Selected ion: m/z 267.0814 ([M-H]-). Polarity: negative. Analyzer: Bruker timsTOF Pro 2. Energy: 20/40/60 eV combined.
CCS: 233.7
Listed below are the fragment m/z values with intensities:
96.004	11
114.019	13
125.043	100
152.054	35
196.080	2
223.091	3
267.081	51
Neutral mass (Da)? 268.0882. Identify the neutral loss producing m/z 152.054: C4H5NO3. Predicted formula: C12H16N2O3S. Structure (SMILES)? CC(NC(=O)c1scnc1C1CCCC1)C(=O)O. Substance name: (2S)-2-[(4-cyclopentyl-1,3-thiazol-5-yl)formamido]propanoic acid.
